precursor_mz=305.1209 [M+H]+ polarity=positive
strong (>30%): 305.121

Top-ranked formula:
C15H14F2N4O
Instrument:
Orbitrap ID-X
Collision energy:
NCE 20
